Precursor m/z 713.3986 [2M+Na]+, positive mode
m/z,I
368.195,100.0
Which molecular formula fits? C19H27N3O3
What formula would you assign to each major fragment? 368.195 C19H27N3NaO3+
Instrument: Bruker timsTOF Pro 2
Energy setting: 20 eV
Collision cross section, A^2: 262.4
